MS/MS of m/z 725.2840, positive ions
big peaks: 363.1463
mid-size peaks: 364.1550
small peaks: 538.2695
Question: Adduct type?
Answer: [2M+H]+
Question: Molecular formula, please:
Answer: C17H19FN4O4
Question: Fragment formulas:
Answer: 363.1463 C17H20FN4O4+
Question: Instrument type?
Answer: Bruker timsTOF Pro 2
Question: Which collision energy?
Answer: 20 eV
Question: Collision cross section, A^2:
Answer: 247.4
